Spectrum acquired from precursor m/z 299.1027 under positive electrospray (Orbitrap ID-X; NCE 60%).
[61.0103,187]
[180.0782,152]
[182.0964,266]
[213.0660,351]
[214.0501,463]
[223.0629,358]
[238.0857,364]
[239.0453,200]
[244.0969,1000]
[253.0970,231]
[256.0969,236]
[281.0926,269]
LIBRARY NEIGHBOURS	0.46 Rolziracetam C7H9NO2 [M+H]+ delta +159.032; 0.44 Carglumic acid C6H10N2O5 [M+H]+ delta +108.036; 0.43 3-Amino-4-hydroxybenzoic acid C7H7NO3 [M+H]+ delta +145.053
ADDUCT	[M+H]+
FORMULA	C16H14N2O4
CLASS	Benzopyrans / 1-benzopyrans
GROUPS	carboxylic acid, benzene ring, pyridine
SMILES	CC(C)c1ccc2oc3nc(N)c(C(=O)O)cc3c(=O)c2c1
NAME	amlexanox
